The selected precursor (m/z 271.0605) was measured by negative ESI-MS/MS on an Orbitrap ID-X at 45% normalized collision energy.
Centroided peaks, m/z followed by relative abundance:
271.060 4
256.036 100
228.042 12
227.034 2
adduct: [M-H]-
formula: C15H12O5
groups: phenol, methoxy, benzene ring
smiles: COc1cc(O)c2c(=O)c3c(C)cc(O)cc3oc2c1
name: Griseoxanthone C
